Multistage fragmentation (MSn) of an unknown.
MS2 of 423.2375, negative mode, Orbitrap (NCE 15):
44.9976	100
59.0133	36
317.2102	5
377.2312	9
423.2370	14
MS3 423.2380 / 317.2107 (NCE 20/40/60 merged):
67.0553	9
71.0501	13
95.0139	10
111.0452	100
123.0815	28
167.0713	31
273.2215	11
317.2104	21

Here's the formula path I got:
C23H35O7-, minus C3H6O4 gives C20H29O3-
The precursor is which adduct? [M+HCOO]-. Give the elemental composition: C22H34O5. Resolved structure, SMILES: CC(=O)OC1CC(C)C(O)(CCC2=CC(=O)OC2)C2(C)CCCC(C)(C)C12. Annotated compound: vitexilactone.
